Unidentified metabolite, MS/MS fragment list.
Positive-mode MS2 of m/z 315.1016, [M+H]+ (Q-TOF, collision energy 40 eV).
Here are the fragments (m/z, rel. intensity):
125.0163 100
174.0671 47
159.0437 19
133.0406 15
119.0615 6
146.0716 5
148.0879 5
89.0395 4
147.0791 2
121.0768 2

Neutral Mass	314.0934
Fragments	146.0716 C8H8N3+, 125.0163 C7H6Cl+, 89.0395 C7H5+
Diagnostic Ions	125.0163 = chlorobenzyl
Formula	C16H15ClN4O
Groups	amide, benzene ring, pyrazole, aryl chloride
Smiles	Cn1cc(-c2c[nH]cc2C(=O)NCc2ccc(Cl)cc2)cn1
